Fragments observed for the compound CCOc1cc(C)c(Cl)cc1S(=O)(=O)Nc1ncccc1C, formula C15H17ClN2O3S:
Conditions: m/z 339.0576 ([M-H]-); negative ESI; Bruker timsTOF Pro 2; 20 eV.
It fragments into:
(80.0504 2) [C5H6N-]
(246.0572 23) [C13H12NO2S-]
(275.0959 79)
(293.0161 55) [C13H10ClN2O2S-]
(339.0573 100) [C15H16ClN2O3S-]
Ion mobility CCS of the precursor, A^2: 174.5
